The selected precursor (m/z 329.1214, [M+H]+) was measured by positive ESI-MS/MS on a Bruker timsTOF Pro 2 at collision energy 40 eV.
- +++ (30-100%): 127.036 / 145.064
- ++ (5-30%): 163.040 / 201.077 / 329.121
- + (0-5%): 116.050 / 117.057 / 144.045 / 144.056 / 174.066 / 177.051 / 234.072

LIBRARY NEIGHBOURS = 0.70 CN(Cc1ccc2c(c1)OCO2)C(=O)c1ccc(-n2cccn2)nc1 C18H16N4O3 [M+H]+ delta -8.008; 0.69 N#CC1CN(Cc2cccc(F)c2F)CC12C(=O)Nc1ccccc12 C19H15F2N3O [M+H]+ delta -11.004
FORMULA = C17H14F2N4O
FRAGMENTS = 201.077 C10H9N4O+, 174.066 C9H8N3O+, 144.045 C9H6NO+, 127.036 C7H5F2+
SMILES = CN(Cc1ccc(F)c(F)c1)C(=O)c1cccc(-n2ccnn2)c1
NAME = N-[(3,4-difluorophenyl)methyl]-N-methyl-3-(1H-1,2,3-triazol-1-yl)benzamide
